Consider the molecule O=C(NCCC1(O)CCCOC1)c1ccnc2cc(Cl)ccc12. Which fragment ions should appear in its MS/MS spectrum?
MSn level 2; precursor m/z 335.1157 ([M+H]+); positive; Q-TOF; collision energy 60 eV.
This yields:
110.0723:6[C7H10O+] 122.0717:5 128.0500:16[C9H6N+] 136.0869:6 162.0112:19[C9H5ClN+] 163.0191:100 164.1189:29 179.0366:7[C9H8ClN2+] 180.0221:7 207.0335:7[C10H8ClN2O+] 219.0315:8[C11H8ClN2O+]
CCS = 183.3
